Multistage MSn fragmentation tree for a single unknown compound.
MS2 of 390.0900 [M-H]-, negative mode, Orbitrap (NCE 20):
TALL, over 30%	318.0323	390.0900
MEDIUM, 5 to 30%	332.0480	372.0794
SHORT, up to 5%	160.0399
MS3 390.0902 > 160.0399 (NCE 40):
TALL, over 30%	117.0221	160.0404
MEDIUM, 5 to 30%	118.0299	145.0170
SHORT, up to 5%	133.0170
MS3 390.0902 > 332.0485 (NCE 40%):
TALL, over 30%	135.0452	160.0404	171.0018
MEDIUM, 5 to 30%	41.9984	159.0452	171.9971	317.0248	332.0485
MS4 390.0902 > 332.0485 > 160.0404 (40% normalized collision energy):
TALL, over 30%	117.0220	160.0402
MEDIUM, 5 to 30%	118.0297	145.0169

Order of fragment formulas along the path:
C20H18ClFNO4- -(C11H12ClFO2)-> C9H6NO2-
What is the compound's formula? C20H19ClFNO4. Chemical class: Benzopyrans / 1-benzopyrans. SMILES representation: CC(=O)c1ccc2c(c1)C(NC(=O)c1ccc(F)c(Cl)c1)C(O)C(C)(C)O2. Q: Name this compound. Tonabersat.
